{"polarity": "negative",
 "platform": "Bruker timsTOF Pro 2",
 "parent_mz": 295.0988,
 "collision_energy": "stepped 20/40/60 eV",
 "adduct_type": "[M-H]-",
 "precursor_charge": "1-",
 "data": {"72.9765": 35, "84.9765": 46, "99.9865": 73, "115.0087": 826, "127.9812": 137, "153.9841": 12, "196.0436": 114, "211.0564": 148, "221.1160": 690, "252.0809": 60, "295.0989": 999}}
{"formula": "C11H16N6O2S", "rdbe": "7", "smiles": "Cn1nnnc1SCC(=O)Nc1cc(C(C)(C)C)no1", "name": "N-(3-tert-butyl-1,2-oxazol-5-yl)-2-[(1-methyl-1H-1,2,3,4-tetrazol-5-yl)sulfanyl]acetamide"}
